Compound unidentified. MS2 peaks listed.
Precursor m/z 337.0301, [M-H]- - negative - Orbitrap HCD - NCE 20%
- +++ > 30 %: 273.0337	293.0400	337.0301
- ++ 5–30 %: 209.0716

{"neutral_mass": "338.0373", "precursor_ion": "C14H10FN2O5S-", "fragments": "293.0400 C13H10FN2O3S-; 273.0337 C13H9N2O3S-", "neutral_losses": "CO2 (carbon dioxide) to 293.0400", "formula": "C14H11FN2O5S", "rdbe": "10", "groups": "carboxylic acid; amide; aniline nitrogen; sulfonamide; benzene ring; aryl fluoride", "smiles": "NC(=O)c1ccccc1NS(=O)(=O)c1ccc(C(=O)O)cc1F"}
